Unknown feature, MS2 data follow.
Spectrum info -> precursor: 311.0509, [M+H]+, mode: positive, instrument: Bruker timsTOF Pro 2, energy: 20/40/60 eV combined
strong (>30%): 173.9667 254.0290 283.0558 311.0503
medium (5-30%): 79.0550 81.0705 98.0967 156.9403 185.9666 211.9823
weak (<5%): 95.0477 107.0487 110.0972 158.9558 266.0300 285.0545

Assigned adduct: [M+H]+. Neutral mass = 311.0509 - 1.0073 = 310.0436 Da.
Allowing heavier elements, C12H15BrN4O fits at +2.3 ppm (RDBE 7).
Observed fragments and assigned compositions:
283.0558 C11H16BrN4+, loss of carbon monoxide (CO)
254.0290 C10H13BrN3+, loss of C2H3NO
185.9666 C5H5BrN3+, loss of C7H11NO
173.9667 C4H5BrN3+, loss of C8H11NO
81.0705 C6H9+, loss of C6H7BrN4O
Identified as 4-(5-bromopyrimidin-2-yl)-decahydroquinoxalin-2-one (C12H15BrN4O); SMILES: O=C1CN(c2ncc(Br)cn2)C2CCCCC2N1
